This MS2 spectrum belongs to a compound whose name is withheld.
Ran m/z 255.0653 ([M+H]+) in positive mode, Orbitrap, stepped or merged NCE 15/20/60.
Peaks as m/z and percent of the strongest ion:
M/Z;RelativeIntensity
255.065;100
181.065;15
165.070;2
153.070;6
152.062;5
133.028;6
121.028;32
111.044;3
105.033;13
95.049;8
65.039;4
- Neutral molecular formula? C15H10O4
- Tentative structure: O=c1c(O)c(-c2ccc(O)cc2)oc2ccccc12
- Compound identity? 3,4'-DIHYDROXYFLAVONE
